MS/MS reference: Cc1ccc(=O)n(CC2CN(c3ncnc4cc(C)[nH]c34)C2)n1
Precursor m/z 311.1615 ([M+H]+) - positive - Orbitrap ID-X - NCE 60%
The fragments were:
• 69.0332 22
• 70.0649 5
• 110.0597 6
• 123.0550 8
• 132.0553 12
• 134.0709 10
• 135.0914 15
• 149.0819 13
• 161.0818 100
• 163.0863 21
• 186.0897 6
• 201.1131 83
